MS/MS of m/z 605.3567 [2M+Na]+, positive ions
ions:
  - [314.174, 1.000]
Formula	C17H25NO3
Instrument	Bruker timsTOF Pro 2
Collision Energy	60 eV
Ccs	245.8
